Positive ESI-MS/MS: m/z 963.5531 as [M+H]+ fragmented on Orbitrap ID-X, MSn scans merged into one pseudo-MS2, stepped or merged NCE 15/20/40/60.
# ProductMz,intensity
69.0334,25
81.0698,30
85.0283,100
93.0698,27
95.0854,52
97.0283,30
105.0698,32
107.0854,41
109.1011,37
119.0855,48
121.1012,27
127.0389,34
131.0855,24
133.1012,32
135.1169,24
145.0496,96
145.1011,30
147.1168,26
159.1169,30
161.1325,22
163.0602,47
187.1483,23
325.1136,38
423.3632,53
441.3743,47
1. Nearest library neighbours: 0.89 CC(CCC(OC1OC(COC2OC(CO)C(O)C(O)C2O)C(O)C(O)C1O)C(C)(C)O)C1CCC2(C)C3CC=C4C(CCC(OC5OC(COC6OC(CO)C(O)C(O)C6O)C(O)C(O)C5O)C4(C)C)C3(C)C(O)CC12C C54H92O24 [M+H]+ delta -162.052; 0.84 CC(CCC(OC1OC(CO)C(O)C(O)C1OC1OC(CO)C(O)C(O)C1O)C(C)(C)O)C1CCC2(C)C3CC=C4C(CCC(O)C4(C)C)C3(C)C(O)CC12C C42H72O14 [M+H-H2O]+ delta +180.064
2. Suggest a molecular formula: C48H82O19
3. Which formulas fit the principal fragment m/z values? 325.1136 C12H21O10+, 163.0602 C6H11O5+, 145.0496 C6H9O4+, 127.0389 C6H7O3+, 97.0283 C5H5O2+, 85.0283 C4H5O2+, 69.0334 C4H5O+
4. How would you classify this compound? Steroids and steroid derivatives / Steroidal glycosides
5. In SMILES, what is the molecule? CC(CCC(OC1OC(COC2OC(CO)C(O)C(O)C2O)C(O)C(O)C1O)C(C)(C)O)C1CCC2(C)C3CC=C4C(CCC(OC5OC(CO)C(O)C(O)C5O)C4(C)C)C3(C)C(O)CC12C
6. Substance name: Mogroside III
7. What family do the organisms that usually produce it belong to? Cucurbitaceae
